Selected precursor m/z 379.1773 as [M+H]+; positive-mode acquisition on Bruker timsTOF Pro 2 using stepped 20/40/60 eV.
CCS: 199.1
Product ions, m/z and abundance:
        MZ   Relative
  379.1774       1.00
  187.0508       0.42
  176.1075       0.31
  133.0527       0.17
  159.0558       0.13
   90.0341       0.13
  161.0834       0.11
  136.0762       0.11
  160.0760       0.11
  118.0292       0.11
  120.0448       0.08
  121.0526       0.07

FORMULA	C21H22N4O3
GROUPS	amide, methoxy, aniline nitrogen, benzene ring, pyrrolidine
SMILES	COc1ccccc1N1CCC(NC(=O)c2cccc(-c3nnc(C)o3)c2)C1
